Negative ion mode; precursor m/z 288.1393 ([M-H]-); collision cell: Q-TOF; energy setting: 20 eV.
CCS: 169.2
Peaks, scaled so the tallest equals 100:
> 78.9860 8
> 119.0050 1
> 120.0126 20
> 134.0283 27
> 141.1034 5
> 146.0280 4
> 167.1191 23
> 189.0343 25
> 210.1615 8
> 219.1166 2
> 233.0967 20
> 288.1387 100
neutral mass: 289.1460
precursor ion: C12H22N3O3S-
formula: C12H23N3O3S
rdbe: 3
groups: sulfonamide, urea, piperidine
name: N-[2-(cyclopropylsulfamoyl)ethyl]-4-methylpiperidine-1-carboxamide
smiles: CC1CCN(C(=O)NCCS(=O)(=O)NC2CC2)CC1
